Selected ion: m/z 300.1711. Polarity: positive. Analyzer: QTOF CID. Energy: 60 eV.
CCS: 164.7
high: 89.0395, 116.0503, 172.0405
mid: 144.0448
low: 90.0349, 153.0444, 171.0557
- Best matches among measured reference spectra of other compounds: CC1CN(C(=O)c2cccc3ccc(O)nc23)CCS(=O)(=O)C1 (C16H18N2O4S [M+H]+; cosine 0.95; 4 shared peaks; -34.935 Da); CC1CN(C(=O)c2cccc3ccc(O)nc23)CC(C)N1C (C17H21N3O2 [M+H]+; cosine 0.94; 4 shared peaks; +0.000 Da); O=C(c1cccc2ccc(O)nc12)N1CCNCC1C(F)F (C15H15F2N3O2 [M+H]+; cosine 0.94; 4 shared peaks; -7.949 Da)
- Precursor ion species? [M+H]+
- Formula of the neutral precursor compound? C17H21N3O2
- Formula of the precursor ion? C17H22N3O2+
- Label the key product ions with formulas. 172.0405 C10H6NO2+, 144.0448 C9H6NO+, 116.0503 C8H6N+
- Tentative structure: c1(C(=O)N2CCN(C)C(C)(C)C2)cccc2ccc(O)nc12
- Annotated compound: 8-(3,3,4-trimethylpiperazine-1-carbonyl)quinolin-2-ol
